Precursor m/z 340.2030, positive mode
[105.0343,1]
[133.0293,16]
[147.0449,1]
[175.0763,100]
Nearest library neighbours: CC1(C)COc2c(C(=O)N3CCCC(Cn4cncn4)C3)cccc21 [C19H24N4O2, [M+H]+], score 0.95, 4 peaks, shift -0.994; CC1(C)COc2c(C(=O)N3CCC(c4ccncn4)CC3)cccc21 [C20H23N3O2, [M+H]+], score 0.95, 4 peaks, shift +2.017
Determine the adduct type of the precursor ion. [M+H]+
Neutral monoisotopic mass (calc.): 339.1947
Possible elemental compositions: C18H30NO3P (-1.8 ppm), C20H25N3O2 (+3.1 ppm), C14H27F2N3O4 (-3.7 ppm), C10H23F2N9O2 (+4.3 ppm), C13H30FN5S2 (+9.0 ppm); 27 CHNOPSFCl formulas within 10 ppm
Molecular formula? C20H25N3O2
Major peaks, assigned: 175.0763 C11H11O2+, 133.0293 C8H5O2+
RDB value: 10
Detected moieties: amide, benzene ring, piperidine, imidazole
Candidate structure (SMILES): CC1(C)COc2c(C(=O)N3CCC(Cc4ncc[nH]4)CC3)cccc21
MS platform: Bruker timsTOF Pro 2
Which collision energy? 40 eV
CCS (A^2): 181.9
